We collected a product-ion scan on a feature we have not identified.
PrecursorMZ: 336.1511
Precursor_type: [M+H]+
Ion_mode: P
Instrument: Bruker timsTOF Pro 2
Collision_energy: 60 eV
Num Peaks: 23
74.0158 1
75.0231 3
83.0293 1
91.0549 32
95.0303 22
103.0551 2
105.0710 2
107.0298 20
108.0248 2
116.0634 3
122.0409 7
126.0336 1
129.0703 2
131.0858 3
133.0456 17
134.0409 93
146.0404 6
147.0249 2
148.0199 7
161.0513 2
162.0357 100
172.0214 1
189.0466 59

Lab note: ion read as [M+H]+, so M = 336.1511 - 1.0073 = 335.1438 Da.
Mass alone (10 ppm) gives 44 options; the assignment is C20H18FN3O, error +1.3 ppm, RDBE 13.
Candidate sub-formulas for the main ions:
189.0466 C10H6FN2O+, loss of C10H13N
146.0404 C9H5FN+, loss of C11H14N2O
131.0858 C10H11+, loss of C10H8FN3O
95.0303 C6H4F+, loss of C14H15N3O
Bond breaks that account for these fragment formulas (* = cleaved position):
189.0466 *C(=O)c1c[nH]nc1-c1ccc(F)cc1
131.0858 *C1CC1Cc1ccccc1
95.0303 *c1ccc(F)cc1
Answer: N-(2-benzylcyclopropyl)-3-(4-fluorophenyl)-1H-pyrazole-4-carboxamide; C20H18FN3O; O=C(NC1CC1Cc1ccccc1)c1c[nH]nc1-c1ccc(F)cc1
